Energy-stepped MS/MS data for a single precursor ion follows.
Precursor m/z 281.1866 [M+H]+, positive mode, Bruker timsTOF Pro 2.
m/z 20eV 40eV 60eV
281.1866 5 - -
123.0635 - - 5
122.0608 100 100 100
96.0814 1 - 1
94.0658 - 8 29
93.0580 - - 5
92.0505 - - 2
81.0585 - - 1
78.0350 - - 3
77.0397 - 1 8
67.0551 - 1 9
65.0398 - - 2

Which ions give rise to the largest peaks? 122.0608 C7H8NO+; 94.0658 C6H8N+. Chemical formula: C15H24N2O3. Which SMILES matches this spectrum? Cc1ccc(C(=O)NC(CCO)C2CCOCC2)n1C. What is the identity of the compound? N-[3-hydroxy-1-(oxan-4-yl)propyl]-1,5-dimethyl-1H-pyrrole-2-carboxamide.
